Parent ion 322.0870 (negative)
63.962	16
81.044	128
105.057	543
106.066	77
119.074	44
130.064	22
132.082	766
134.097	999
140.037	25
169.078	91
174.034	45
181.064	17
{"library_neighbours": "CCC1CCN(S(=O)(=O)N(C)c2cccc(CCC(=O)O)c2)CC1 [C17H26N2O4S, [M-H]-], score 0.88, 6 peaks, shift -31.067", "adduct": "[M-H]-", "candidate_formulas": "C8H16F3N3O7 (+0.7 ppm), C14H17N3O4S (+0.9 ppm), C11H21ClF3NO2S (+2.8 ppm), C10H10F5N7 (+7.7 ppm), C17H19ClFNS (+9.9 ppm); 64 CHNOPSFCl formulas within 10 ppm", "formula": "C14H17N3O4S", "fragments": "134.097 C9H12N-; 132.082 C9H10N-; 81.044 C4H5N2-", "groups": "carboxylic acid, aniline nitrogen, sulfonamide, benzene ring, pyrazole", "smiles": "CN(c1cccc(CCC(=O)O)c1)S(=O)(=O)c1ccn(C)n1", "instrument": "Bruker timsTOF Pro 2", "collision_energy": "60 eV", "ccs": "176.9"}
